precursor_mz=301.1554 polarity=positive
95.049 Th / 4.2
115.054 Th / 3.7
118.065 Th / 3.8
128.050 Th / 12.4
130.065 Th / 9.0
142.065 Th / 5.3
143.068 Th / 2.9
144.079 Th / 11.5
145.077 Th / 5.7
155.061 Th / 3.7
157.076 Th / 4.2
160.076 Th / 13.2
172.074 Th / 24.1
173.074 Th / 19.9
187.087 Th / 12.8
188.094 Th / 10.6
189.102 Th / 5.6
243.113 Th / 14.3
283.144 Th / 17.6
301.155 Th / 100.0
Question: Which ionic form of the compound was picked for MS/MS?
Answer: [M+H]+
Question: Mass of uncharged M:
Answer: 300.1474
Question: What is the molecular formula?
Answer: C17H20N2O3
Question: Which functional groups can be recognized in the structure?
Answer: amide, alcohol, methoxy, benzene ring, pyridine
Question: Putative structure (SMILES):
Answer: COc1cc(CNC(=O)C2CC(C)(O)C2)c2ccccc2n1
Question: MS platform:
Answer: Bruker timsTOF Pro 2
Question: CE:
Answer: stepped 20/40/60 eV
Question: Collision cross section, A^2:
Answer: 170.5
